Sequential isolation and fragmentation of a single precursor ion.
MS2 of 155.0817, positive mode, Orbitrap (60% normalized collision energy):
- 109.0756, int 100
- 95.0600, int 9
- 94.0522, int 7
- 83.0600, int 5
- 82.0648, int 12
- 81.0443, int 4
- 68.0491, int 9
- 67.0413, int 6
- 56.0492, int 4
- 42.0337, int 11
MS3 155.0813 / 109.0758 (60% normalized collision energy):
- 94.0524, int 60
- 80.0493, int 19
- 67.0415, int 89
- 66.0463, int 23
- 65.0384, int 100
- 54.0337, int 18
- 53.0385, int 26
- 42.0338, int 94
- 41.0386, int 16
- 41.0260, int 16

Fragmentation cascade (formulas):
C7H11N2O2+, minus CH2O2 gives C6H9N2+
{"adduct": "[M+H]+", "formula": "C7H10N2O2", "smiles": "CC(C(=O)O)c1ccnn1C"}
